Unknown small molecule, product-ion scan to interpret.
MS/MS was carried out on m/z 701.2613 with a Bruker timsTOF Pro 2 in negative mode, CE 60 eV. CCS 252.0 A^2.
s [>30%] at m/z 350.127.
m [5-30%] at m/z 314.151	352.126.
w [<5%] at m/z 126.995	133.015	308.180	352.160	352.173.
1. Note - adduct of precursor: [2M-H]-
2. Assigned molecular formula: C17H22ClN3O3
3. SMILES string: CN1CCC(N2CCC(NC(=O)c3cc(O)ccc3Cl)CC2)C1=O
4. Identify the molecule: 2-chloro-5-hydroxy-N-[1-(1-methyl-2-oxopyrrolidin-3-yl)piperidin-4-yl]benzamide
